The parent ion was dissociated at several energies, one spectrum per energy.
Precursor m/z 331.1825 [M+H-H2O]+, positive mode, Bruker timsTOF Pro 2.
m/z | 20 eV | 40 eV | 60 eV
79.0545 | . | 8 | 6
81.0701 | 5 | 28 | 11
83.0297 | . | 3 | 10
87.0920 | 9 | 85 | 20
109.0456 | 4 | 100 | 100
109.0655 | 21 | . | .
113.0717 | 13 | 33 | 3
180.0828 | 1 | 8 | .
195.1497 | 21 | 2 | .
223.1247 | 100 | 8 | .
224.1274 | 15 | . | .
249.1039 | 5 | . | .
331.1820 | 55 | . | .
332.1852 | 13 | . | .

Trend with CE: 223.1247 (C12H16FN2O+) dominant early, 109.0456 (C7H6F+) dominant late.
1. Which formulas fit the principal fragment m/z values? 223.1247 C12H16FN2O+; 195.1497 C11H19N2O+; 113.0717 C5H9N2O+; 109.0456 C7H6F+; 87.0920 C4H11N2+; 81.0701 C6H9+
2. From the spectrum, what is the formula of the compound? C19H25FN2O3
3. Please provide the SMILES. O=C(Cc1ccc(F)cc1)N1CCN(C(=O)CC2(O)CCCC2)CC1
